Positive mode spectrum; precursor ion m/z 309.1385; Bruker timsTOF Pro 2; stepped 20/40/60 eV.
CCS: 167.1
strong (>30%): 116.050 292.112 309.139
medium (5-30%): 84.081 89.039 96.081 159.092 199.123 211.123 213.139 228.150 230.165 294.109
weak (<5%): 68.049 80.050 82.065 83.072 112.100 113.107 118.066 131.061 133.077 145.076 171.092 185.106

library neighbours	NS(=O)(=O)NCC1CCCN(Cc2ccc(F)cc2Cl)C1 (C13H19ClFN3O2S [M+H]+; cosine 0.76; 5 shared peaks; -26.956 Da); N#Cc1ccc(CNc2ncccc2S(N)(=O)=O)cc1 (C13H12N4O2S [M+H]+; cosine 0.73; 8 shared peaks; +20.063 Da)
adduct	[M+H]+
candidate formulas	C14H20N4O2S (+1.7 ppm), C11H19ClF2N6 (-5.0 ppm), C11H22Cl2N6 (+9.5 ppm), C12H19F3N4S (+9.6 ppm); 33 CHNOPSFCl formulas within 10 ppm
formula	C14H20N4O2S
smiles	N1(Cc2ccccc2C#N)CCCC(CNS(N)(=O)=O)C1
